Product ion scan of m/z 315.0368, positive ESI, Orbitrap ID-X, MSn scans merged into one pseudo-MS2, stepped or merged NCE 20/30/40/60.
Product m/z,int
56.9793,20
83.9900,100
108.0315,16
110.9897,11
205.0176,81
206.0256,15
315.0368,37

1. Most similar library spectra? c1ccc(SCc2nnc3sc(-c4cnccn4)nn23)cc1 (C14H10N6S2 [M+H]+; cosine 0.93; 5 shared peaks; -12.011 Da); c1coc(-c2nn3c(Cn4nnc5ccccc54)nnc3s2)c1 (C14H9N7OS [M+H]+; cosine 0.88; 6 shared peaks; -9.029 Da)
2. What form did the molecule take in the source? [M+H]+
3. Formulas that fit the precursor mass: C14H10N4OS2 (-0.3 ppm), C9H11FO11 (+3.1 ppm), C18H9ClF2O (-4.7 ppm); 47 CHNOPSFCl formulas within 5 ppm
4. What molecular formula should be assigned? C14H10N4OS2
5. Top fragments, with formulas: 206.0256 C8H6N4OS+, 205.0176 C8H5N4OS+
6. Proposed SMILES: c1ccc(SCc2nnc3sc(-c4ccco4)nn23)cc1
